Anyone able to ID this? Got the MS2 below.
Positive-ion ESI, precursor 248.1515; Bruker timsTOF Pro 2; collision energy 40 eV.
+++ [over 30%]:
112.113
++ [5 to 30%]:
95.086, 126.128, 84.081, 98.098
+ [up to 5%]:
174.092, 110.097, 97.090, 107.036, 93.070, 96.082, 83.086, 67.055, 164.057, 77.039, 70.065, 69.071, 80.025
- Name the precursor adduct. [M+H]+
- From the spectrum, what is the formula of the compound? C12H17N5O
- Output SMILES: CCC1CCCCN1C(=O)Cn1cnc(C#N)n1
